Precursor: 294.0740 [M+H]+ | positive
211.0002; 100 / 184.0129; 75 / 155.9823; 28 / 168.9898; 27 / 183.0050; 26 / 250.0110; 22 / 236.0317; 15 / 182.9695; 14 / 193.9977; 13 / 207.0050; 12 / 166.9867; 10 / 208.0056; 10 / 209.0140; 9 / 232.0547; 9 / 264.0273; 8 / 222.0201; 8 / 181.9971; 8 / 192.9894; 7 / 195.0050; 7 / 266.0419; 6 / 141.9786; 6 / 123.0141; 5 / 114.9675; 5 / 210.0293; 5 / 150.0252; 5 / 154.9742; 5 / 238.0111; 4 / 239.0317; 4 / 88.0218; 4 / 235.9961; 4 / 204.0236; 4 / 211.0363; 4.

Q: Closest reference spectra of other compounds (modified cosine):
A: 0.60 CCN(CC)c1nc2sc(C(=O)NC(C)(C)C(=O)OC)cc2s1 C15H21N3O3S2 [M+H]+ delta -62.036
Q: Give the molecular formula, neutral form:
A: C13H15N3OS2
Q: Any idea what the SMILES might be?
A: C(=O)(NCC#C)c1cc2sc(N(CC)CC)nc2s1
Q: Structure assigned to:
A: 2-(diethylamino)-N-(prop-2-yn-1-yl)thieno[2,3-d][1,3]thiazole-5-carboxamide
Q: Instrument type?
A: Bruker timsTOF Pro 2
Q: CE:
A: 40 eV
Q: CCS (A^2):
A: 172.3
